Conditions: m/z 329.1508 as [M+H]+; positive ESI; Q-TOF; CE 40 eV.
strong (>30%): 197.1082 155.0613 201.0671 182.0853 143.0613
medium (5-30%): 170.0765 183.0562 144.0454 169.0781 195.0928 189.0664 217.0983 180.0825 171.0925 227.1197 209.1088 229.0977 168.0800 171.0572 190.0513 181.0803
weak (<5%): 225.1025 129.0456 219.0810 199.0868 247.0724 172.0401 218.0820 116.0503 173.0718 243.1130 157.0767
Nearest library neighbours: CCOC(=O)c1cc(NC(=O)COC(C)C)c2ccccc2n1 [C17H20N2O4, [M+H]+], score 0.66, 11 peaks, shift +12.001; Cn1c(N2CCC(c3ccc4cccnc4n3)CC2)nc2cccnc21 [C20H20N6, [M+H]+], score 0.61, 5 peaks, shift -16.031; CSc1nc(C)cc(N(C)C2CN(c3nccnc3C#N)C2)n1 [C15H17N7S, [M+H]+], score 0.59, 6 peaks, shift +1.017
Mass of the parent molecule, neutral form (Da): 328.1423
Candidate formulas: C12H26Cl2N4O2 (+0.7 ppm), C18H26ClFS (+2.3 ppm), C18H20N2O4 (+3.7 ppm), C12H21N6O3P (+6.9 ppm); 50 CHNOPSFCl formulas within 10 ppm
Neutral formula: C18H20N2O4
Fragmentation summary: 201.0671 C11H9N2O2+, 197.1082 C13H13N2+, 183.0562 C11H7N2O+, 182.0853 C12H10N2+, 169.0781 C11H9N2+, 155.0613 C10H7N2+, 144.0454 C9H6NO+, 143.0613 C9H7N2+
Which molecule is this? ethyl 4-[2-(cyclopropylmethoxy)acetamido]quinoline-2-carboxylate
Output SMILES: CCOC(=O)c1cc(NC(=O)COCC2CC2)c2ccccc2n1
